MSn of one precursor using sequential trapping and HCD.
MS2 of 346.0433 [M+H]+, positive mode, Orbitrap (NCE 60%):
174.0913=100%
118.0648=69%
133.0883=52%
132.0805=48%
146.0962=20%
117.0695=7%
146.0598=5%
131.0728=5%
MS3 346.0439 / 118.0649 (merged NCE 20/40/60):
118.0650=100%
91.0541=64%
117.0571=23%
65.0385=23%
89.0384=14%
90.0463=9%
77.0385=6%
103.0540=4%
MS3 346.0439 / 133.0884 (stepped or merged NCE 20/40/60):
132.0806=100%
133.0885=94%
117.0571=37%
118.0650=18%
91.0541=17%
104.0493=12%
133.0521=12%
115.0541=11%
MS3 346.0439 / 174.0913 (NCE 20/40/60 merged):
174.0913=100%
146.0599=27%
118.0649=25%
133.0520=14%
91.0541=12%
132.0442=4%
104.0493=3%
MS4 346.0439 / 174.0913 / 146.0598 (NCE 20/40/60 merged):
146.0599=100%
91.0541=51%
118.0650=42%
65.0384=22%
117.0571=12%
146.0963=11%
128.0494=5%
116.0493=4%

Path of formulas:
C17H17BrNO2+, minus C9H9BrO2 gives C8H8N+
C17H17BrNO2+, minus C8H6BrO2 gives C9H11N+
C17H17BrNO2+, minus C6H5BrO gives C11H12NO+, minus C2H4 gives C9H8NO+
Q: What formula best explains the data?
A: C17H16BrNO2
Q: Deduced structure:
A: c12ccccc1N(C(=O)COc1ccc(Br)cc1)CCC2
Q: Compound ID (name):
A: 1-[(4-bromophenoxy)acetyl]-1,2,3,4-tetrahydroquinoline
